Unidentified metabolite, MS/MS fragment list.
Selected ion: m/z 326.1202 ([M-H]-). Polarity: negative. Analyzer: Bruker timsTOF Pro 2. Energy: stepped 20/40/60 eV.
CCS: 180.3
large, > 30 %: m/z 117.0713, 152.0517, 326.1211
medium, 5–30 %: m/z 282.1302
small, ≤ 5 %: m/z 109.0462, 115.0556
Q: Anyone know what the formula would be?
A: C19H18FNO3
Q: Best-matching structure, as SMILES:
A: Cc1c(F)cccc1C(=O)N1CC(C(=O)O)C(c2ccccc2)C1
Q: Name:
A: rac-(3R,4R)-1-(3-fluoro-2-methylbenzoyl)-4-phenylpyrrolidine-3-carboxylic acid
